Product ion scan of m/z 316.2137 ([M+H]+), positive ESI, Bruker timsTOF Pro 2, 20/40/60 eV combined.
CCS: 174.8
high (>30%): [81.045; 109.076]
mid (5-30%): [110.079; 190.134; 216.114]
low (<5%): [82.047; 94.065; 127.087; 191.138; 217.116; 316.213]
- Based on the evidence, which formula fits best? C17H25N5O
- Output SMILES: CCn1cc(CN2CCCN(C(=O)c3cccn3C)CC2)cn1
